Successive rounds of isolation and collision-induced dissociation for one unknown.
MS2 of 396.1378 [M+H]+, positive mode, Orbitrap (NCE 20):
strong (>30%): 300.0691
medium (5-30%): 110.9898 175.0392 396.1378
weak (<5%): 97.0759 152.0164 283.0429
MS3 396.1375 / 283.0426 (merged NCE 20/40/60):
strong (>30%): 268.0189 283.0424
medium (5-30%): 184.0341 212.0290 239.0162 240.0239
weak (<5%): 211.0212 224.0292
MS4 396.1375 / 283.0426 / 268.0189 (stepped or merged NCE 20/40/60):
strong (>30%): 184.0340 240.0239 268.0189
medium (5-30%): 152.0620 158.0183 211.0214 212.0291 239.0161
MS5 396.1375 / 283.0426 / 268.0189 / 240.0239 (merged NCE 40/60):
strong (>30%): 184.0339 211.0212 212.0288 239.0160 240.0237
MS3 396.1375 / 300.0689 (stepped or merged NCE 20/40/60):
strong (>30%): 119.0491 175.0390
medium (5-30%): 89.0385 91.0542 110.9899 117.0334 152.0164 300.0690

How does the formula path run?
C21H22N3O3S+, minus C5H11N3 gives C16H11O3S+, minus CH3 gives C15H8O3S+, minus CO gives C14H8O2S+
C21H22N3O3S+, minus C5H8N2 gives C16H14NO3S+
FORMULA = C21H21N3O3S
SMILES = COc1cccc2cc(C(=O)NCC(c3ccsc3)n3nc(C)cc3C)oc12
